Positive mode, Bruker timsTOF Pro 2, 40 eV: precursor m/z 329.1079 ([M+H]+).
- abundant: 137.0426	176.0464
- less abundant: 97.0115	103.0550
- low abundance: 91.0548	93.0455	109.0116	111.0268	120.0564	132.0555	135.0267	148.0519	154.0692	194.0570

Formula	C16H16N4O2S
Smiles	Cn1ncc2c(O)c(C(=O)N3CCCC3c3cccs3)cnc21
